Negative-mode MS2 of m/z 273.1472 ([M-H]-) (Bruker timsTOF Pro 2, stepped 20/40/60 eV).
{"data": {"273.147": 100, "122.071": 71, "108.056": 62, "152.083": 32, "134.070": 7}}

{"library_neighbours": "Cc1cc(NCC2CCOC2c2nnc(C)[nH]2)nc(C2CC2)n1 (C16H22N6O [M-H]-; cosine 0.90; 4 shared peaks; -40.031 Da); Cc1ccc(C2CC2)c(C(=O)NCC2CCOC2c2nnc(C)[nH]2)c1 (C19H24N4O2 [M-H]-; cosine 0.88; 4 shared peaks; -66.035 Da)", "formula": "C13H18N6O", "fragments": "152.083 C7H10N3O-; 122.071 C6H8N3-; 108.056 C5H6N3-", "smiles": "Cc1nccc(NCC2CCOC2c2nnc(C)[nH]2)n1"}
